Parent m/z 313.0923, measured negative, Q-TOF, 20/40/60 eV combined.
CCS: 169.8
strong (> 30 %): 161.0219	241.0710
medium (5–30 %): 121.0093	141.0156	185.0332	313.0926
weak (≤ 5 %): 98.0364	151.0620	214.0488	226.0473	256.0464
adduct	[M-H]-
formula	C13H13F3N4O2
smiles	CC(Oc1ccc(C(F)(F)F)cc1)C(=O)Nc1nncn1C
